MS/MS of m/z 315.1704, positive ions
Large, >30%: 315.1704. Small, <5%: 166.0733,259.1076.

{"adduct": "[M+H]+", "neutral_mass": "314.1630", "candidate_formulas": "C18H22N2O3 (+0.3 ppm), C10H24ClFN6O2 (-0.7 ppm), C8H20F2N8O3 (+1.5 ppm), C15H26ClF3O (+2.2 ppm), C11H28ClN4O2P (-2.3 ppm); 17 CHNOPSFCl formulas within 5 ppm", "formula": "C18H22N2O3", "fragments": "259.1076 C14H15N2O3+; 166.0733 C8H10N2O2+", "groups": "amide, methoxy, benzene ring, pyridine", "smiles": "COc1ccc(NC(=O)COc2ccc(C(C)(C)C)cc2)cn1", "instrument": "Orbitrap ID-X", "collision_energy": "NCE 20%"}
